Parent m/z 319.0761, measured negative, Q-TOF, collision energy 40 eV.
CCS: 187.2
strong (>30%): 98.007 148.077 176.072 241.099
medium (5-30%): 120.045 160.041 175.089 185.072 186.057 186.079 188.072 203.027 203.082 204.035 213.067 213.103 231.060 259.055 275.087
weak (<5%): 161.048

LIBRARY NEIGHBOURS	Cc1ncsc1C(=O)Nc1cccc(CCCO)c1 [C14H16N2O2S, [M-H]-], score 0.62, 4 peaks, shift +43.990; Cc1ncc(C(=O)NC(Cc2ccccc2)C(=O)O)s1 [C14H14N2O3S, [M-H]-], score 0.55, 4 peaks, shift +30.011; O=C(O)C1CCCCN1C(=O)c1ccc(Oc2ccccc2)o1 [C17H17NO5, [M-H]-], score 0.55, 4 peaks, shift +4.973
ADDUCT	[M-H]-
CANDIDATE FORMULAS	C15H16N2O4S (+0.9 ppm), C8H19ClFN4O4P (+5.4 ppm), C15H19ClF2OS (+6.4 ppm), C17H14F2O4 (-8.2 ppm); 79 CHNOPSFCl formulas within 10 ppm
FORMULA	C15H16N2O4S
FRAGMENTS	188.072 C11H10NO2-; 176.072 C10H10NO2-; 160.041 C9H6NO2-; 148.077 C9H10NO-; 98.007 C4H4NS-
SMILES	Cc1csc(C2CCCCN2C(=O)c2cc(C(=O)O)co2)n1
